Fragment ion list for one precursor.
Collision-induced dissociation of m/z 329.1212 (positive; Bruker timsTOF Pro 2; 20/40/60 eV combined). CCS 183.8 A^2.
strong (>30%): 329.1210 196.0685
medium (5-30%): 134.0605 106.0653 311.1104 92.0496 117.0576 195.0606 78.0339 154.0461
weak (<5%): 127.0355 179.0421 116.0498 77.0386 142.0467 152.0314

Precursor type [M+H]+; M(neutral) = 329.1212 - 1.0073 = 328.1139 Da.
64 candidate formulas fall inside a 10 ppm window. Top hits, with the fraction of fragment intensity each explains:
C12H20N6OS2 -0.2 ppm, 100%
C17H14F2N4O +1.1 ppm, 100%
C12H12N10O2 -1.7 ppm, 100%
C11H16N6O6 +2.4 ppm, 100%
Tie-break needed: C17H14F2N4O = C12H12N10O2 on fragment coverage. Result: C17H14F2N4O (+1.1 ppm, RDBE 12).
Annotated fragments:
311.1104 C17H13F2N4+, loss of water (H2O)
196.0685 C9H8F2N3+, loss of C8H7NO
134.0605 C8H8NO+, loss of C9H7F2N3
106.0653 C7H8N+, loss of C10H7F2N3O
92.0496 C6H6N+, loss of C11H9F2N3O
Substructure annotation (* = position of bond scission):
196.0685 *Nc1cc(-c2cccc(F)c2F)n[nH]1
134.0605 *C(=O)CCc1cccnc1
106.0653 *CCc1cccnc1
92.0496 *Cc1cccnc1
This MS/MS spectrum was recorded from O=C(CCc1cccnc1)Nc1cc(-c2cccc(F)c2F)n[nH]1, which has the formula C17H14F2N4O.
